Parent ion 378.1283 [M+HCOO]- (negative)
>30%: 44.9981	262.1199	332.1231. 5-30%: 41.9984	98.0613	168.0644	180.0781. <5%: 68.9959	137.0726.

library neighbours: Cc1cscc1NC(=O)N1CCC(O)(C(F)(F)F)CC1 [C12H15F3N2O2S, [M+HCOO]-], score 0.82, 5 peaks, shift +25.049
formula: C14H18F3N3O3
fragments: 332.1231 C14H17F3N3O3-, 262.1199 C13H16N3O3-, 180.0781 C8H10N3O2-, 168.0644 C6H9F3NO-, 98.0613 C5H8NO-, 41.9984 CNO-
diagnostic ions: 41.9984 = cyanate
smiles: COc1ncc(C)cc1NC(=O)N1CCC(O)(C(F)(F)F)CC1
name: 4-hydroxy-N-(2-methoxy-5-methylpyridin-3-yl)-4-(trifluoromethyl)piperidine-1-carboxamide
instrument: Orbitrap ID-X
collision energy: NCE 20%
